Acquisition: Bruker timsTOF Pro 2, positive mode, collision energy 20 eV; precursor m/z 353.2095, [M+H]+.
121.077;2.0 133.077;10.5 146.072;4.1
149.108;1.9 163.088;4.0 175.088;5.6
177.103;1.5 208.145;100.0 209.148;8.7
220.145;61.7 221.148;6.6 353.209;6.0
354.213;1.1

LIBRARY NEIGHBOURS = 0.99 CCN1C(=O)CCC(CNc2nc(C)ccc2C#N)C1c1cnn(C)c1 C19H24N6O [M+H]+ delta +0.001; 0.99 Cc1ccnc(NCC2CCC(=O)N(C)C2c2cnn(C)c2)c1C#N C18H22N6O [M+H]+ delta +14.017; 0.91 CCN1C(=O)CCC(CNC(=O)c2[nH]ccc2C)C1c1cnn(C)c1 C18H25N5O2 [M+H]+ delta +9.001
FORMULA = C19H24N6O
FRAGMENTS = 220.145 C12H18N3O+, 208.145 C11H18N3O+, 175.088 C10H11N2O+, 146.072 C8H8N3+, 133.077 C8H9N2+
SMILES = CCN1C(=O)CCC(CNc2nccc(C)c2C#N)C1c1cnn(C)c1
